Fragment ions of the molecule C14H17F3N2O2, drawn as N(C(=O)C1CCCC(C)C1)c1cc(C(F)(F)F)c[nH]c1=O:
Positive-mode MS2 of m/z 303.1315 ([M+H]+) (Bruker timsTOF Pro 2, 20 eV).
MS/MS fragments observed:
97.1015:100[C7H13+] 125.0967:9[C8H13O+] 179.0435:12[C6H6F3N2O+] 285.1218:2[C14H16F3N2O+] 303.1317:3[C14H18F3N2O2+]
